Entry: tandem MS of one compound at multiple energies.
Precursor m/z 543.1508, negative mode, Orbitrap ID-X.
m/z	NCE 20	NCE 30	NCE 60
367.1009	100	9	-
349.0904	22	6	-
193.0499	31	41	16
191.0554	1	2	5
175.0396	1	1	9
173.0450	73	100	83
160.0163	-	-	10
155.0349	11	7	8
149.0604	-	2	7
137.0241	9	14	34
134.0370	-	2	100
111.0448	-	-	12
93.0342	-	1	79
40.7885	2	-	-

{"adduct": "[M-H]-", "fragments": "193.0499 C10H9O4-, 173.0450 C7H9O5-, 155.0349 C7H7O4-, 137.0241 C7H5O3-, 134.0370 C8H6O2-, 111.0448 C6H7O2-, 93.0342 C6H5O-", "formula": "C27H28O12", "name": "4,5-Diferuloylquinic acid", "smiles": "COc1cc(C=CC(=O)OC2CC(O)(C(=O)O)CC(O)C2OC(=O)C=Cc2ccc(O)c(OC)c2)ccc1O", "main_genus": "Artemisia"}
